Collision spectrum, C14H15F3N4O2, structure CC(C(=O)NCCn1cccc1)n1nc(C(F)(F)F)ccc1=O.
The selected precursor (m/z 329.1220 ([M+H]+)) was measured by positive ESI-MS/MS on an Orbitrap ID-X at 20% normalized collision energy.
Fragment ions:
329.1208=3% "C14H16F3N4O2+",311.1113=6% "C14H14F3N4O+",262.0800=4% "C10H11F3N3O2+",219.0377=100% "C8H6F3N2O2+",191.0428=41% "C7H6F3N2O+",165.0271=13% "C5H4F3N2O+",111.0916=3% "C6H11N2+"
